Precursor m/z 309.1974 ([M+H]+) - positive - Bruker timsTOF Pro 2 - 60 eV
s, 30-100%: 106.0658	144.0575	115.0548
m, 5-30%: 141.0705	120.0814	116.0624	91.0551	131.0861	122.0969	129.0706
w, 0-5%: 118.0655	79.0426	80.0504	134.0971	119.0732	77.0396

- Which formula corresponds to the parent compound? C20H24N2O
- Name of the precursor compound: N-[2-methyl-2-(pyridin-4-yl)propyl]-2-(2-methylphenyl)cyclopropane-1-carboxamide
- SMILES: Cc1ccccc1C1CC1C(=O)NCC(C)(C)c1ccncc1
